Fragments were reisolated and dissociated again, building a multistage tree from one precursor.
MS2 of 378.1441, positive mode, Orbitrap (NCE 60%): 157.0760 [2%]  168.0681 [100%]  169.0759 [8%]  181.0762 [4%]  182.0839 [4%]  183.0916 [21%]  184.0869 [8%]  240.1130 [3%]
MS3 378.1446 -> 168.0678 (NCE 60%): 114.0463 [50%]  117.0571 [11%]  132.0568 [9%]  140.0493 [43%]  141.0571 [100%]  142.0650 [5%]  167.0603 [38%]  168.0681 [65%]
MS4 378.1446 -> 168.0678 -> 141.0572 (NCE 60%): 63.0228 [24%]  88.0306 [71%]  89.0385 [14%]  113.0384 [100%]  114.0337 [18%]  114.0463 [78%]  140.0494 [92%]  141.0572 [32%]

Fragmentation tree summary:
C21H20N3O4+ -(C10H12NO4)-> C11H8N2+ -(CHN)-> C10H7N+
Question: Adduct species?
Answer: [M+H]+
Question: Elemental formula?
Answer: C21H19N3O4
Question: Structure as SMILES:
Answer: CC(Oc1ccc2c(c1)OCO2)C(=O)NCc1cccnc1-c1ccncc1
